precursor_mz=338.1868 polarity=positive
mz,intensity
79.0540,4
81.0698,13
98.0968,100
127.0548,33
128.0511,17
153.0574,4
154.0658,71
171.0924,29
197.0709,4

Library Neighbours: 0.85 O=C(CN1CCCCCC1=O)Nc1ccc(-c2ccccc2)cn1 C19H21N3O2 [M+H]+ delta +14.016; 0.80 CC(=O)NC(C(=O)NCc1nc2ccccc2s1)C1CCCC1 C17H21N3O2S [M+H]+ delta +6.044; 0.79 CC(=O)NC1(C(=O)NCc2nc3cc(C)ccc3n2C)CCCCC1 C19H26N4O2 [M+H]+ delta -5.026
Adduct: [M+H]+
Formula: C20H23N3O2
Precursor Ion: C20H24N3O2+
Fragments: 171.0924 C11H11N2+, 154.0658 C11H8N+, 98.0968 C6H12N+
Groups: amide; benzene ring; pyridine
Smiles: CC(=O)NC1(C(=O)Nc2ccc(-c3ccccc3)cn2)CCCCC1
Name: 1-acetamido-N-(5-phenylpyridin-2-yl)cyclohexane-1-carboxamide
Instrument: Bruker timsTOF Pro 2
Collision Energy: 60 eV
Ccs: 187.3
